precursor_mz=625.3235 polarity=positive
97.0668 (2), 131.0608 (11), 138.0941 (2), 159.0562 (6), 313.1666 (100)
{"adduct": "[2M+H]+", "neutral_mass": "312.1586", "formula": "C17H20N4O2", "fragments": "313.1666 C17H21N4O2+, 159.0562 C9H7N2O+, 131.0608 C8H7N2+", "smiles": "Cc1noc(C)c1C(C)CNC(=O)Cc1c[nH]c2ncccc12", "instrument": "Bruker timsTOF Pro 2", "collision_energy": "20/40/60 eV combined", "ccs": "235.4"}
